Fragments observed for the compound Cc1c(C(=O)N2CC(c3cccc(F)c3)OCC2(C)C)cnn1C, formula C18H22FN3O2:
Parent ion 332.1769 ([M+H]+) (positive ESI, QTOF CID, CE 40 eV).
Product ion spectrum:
| m/z | rel. int. |
|---|---|
| 97.077 | 2 |
| 123.056 | 100 |
| 138.072 | 5 |
| 146.041 | 9 |
| 164.052 | 4 |
| 332.178 | 3 |
Collision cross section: 177.4
